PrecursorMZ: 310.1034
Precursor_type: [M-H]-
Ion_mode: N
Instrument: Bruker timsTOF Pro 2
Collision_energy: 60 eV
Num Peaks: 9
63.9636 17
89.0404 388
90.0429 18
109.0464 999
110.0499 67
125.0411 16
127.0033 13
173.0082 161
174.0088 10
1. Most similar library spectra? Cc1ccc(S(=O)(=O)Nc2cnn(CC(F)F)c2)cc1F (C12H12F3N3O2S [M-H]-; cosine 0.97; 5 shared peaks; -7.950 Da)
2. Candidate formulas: C14H18FN3O2S (+1.0 ppm), C16H22ClNOS (-1.2 ppm), C9H13F4N7O (-3.5 ppm), C13H23ClFNO2S (-4.9 ppm), C7H18F4N5O2P (-8.8 ppm); 39 CHNOPSFCl formulas within 10 ppm
3. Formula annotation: C14H18FN3O2S
4. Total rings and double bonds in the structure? 7
5. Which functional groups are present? sulfonamide, benzene ring, pyrazole, aryl fluoride
6. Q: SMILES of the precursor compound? Cc1c(F)cccc1S(=O)(=O)Nc1cnn(C(C)(C)C)c1
